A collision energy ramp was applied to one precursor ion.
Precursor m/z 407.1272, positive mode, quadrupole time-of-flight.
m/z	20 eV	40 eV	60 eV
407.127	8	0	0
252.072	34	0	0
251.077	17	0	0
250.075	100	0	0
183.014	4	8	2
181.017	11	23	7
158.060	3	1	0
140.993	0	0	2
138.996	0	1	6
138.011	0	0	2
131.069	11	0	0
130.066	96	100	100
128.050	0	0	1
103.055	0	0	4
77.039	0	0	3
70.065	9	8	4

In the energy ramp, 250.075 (C12H13ClN3O+) starts as the base peak and 130.066 (C9H8N+) ends as it.
{"adduct": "[M+H]+", "formula": "C22H19ClN4O2", "smiles": "O=C(Cc1c[nH]c2ccccc12)N(Cc1nnc(-c2ccccc2Cl)o1)C1CC1", "name": "N-{[5-(2-chlorophenyl)-1,3,4-oxadiazol-2-yl]methyl}-N-cyclopropyl-2-(1H-indol-3-yl)acetamide"}
